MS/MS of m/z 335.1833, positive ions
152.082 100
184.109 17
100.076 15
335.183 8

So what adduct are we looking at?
[M+H]+
Neutral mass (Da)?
334.1753
Candidate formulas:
C17H25F3O3 (+1.3 ppm), C15H22N6O3 (+2.0 ppm), C17H31ClO2S (+8.1 ppm); 35 CHNOPSFCl formulas within 10 ppm
Neutral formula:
C15H22N6O3
Structural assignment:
CCc1cc(NC(=O)N2CC(OC)CC2c2nc(C)no2)n(C)n1
Instrument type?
Bruker timsTOF Pro 2
Collision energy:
20 eV
CCS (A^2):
181.4
